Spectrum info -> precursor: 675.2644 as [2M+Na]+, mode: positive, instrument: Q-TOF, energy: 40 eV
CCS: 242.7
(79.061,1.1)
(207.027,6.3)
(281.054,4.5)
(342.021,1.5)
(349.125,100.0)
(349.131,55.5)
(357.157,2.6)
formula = C17H18N4O3
smiles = COc1ccccc1C(=O)N1CCN(C(=O)c2cnccn2)CC1
